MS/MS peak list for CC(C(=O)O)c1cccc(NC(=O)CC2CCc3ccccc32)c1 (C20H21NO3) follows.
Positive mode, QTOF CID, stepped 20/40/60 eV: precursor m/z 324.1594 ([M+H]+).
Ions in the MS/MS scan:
278.1545=100 = C19H20NO+
117.0704=92 = C9H9+
122.0968=29 = C8H12N+
131.0861=25 = C10H11+
115.0547=24 = C9H7+
120.0812=17 = C8H10N+
91.0545=16 = C7H7+
129.0703=11 = C10H9+
105.0702=6 = C8H9+
324.1591=6 = C20H22NO3+
94.0651=4 = C6H8N+
103.0547=4 = C8H7+
157.0652=3 = C11H9O+
148.0763=3 = C9H10NO+
93.0575=3 = C6H7N+
162.0920=3 = C10H12NO+
128.0626=3 = C10H8+
77.0388=3 = C6H5+
